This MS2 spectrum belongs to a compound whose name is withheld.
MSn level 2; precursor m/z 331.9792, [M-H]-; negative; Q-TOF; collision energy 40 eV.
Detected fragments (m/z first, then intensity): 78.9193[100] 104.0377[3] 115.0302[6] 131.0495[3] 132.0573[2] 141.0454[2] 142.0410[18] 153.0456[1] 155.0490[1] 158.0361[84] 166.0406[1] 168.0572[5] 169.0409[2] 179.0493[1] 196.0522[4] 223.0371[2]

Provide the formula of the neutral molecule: C12H8BrN5O2. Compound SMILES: O=C(Nc1cccc(-n2cnnn2)c1)c1ccc(Br)o1.
